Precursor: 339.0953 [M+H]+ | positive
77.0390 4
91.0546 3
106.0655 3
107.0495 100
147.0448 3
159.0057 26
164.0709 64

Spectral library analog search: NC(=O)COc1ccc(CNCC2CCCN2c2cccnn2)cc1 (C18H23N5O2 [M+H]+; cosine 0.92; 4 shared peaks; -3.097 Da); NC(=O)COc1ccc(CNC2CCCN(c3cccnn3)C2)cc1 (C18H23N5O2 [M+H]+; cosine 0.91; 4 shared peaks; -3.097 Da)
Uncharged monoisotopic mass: 338.0878
What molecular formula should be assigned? C16H13F3N2O3
Proposed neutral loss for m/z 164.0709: C7H4F3NO
Are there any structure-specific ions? 91.0546 = benzyl/tropylium, 77.0390 = phenyl
Unsaturation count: 10
SMILES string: NC(=O)COc1cccc(CNC(=O)c2cc(F)c(F)c(F)c2)c1
So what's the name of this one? N-{[3-(carbamoylmethoxy)phenyl]methyl}-3,4,5-trifluorobenzamide
Instrument: Bruker timsTOF Pro 2
Collision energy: 40 eV
Collision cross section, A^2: 170.0
